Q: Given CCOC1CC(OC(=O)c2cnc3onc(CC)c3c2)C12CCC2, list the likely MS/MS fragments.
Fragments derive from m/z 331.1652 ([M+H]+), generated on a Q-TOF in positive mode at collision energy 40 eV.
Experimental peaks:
m/z | 165.030 | 119.024 | 137.035 | 147.019 | 109.040 | 77.039 | 91.054
I(rel) | 100 | 20 | 6 | 5 | 4 | 3 | 2
ann | C7H5N2O3+ | C6H3N2O+ | C6H5N2O2+ | C7H3N2O2+ | - | C6H5+ | C7H7+
Ion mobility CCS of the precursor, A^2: 186.8
